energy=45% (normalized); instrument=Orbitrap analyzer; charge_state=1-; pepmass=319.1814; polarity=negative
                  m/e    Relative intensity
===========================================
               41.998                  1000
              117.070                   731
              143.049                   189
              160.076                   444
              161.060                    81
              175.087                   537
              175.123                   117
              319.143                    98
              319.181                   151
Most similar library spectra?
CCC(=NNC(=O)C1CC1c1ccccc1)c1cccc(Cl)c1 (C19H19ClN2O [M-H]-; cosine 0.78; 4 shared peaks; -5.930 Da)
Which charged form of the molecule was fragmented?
[M-H]-
Formula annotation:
C21H24N2O
Give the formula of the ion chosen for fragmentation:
C21H23N2O-
Peak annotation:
175.087 C10H11N2O-, 117.070 C9H9-, 41.998 CNO-
